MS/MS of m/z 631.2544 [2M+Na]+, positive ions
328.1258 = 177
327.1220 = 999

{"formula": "C18H16N4O", "fragments": "327.1220 C18H16N4NaO+", "instrument": "Bruker timsTOF Pro 2", "collision_energy": "20/40/60 eV combined", "ccs": "248.7"}
